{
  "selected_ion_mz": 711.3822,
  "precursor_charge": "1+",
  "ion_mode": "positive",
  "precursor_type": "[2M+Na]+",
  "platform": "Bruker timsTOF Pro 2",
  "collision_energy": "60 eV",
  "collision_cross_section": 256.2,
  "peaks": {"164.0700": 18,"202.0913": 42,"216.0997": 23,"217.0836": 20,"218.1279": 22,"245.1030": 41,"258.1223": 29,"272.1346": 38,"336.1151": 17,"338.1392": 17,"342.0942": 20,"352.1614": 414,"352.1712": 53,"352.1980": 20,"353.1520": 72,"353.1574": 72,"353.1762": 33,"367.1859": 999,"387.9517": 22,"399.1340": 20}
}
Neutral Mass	344.1961
Formula	C17H24N6O2
Name	1-[2-(5-methoxy-1,3-dimethyl-1H-pyrazol-4-yl)pyrrolidin-1-yl]-3-[(pyrimidin-2-yl)amino]propan-1-one
Smiles	COc1c(C2CCCN2C(=O)CCNc2ncccn2)c(C)nn1C
